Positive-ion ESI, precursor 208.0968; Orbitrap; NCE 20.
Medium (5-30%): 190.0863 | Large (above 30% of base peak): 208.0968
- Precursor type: [M+H]+
- Deduce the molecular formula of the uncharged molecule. C11H13NO3
- Connectivity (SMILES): c1(C(=O)O)cc2c([nH]c1=O)CCCCC2
